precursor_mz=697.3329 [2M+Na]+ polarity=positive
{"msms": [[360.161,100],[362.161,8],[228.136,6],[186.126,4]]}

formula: C18H27NO3S
precursor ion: C36H54N2NaO6S2+
groups: amide; sulfone; benzene ring
smiles: Cc1ccc(C(C)(C)CNC(=O)CS(=O)(=O)C2CCCC2)cc1
instrument: Bruker timsTOF Pro 2
collision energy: 20/40/60 eV combined
ccs: 264.4
